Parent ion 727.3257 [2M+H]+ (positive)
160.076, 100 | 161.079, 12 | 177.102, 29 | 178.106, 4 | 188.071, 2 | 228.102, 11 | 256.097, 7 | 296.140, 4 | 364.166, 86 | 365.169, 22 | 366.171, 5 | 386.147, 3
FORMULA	C21H21N3O3
PRECURSOR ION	C42H43N6O6+
SMILES	COc1ccc2[nH]cc(CC(=O)Nc3cccc(NC(=O)C4CC4)c3)c2c1
INSTRUMENT	Bruker timsTOF Pro 2
COLLISION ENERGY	20/40/60 eV combined
CCS	256.7
